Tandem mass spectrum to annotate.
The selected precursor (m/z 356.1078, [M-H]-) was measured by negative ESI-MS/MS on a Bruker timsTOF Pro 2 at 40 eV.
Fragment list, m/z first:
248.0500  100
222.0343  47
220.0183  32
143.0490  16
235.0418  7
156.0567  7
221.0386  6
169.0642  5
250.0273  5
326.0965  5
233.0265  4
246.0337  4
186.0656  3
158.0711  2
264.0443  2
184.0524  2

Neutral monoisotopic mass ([M-H]-): 356.1078 + 1.0073 = 357.1151 Da
85 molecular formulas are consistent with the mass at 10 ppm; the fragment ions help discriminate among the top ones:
C16H13F2N7O +0.3 ppm, 100%
C18H16F5NO -0.4 ppm, 100%
C11H19N9OS2 -0.9 ppm, 100%
C18H19N3O3S +1.0 ppm, 100%
Coverage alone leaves C18H19N3O3S and C16H13F2N7O tied. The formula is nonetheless C18H19N3O3S (+1.0 ppm, RDBE 11).
Going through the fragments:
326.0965 C17H16N3O2S-, loss of formaldehyde (CH2O)
248.0500 C11H10N3O2S-, loss of C7H8O
246.0337 C11H8N3O2S-, loss of C7H10O
222.0343 C9H8N3O2S-, loss of C9H10O
221.0386 C10H9N2O2S-, loss of C8H9NO
220.0183 C9H6N3O2S-, loss of C9H12O
156.0567 C9H6N3-, loss of C9H12O3S
Note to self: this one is c12cc(S(C)(=O)=O)ccc1ncnc2NC(CO)Cc1ccccc1, C18H19N3O3S.
Be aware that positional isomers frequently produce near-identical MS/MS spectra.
